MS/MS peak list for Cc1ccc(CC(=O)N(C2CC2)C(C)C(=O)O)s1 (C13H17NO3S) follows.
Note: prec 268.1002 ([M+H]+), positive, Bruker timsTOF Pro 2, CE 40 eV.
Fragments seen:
77.038 [2]
78.046 [5]
84.081 [39] "C5H10N+"
111.027 [100] "C6H7S+"
130.086 [5] "C6H12NO2+"
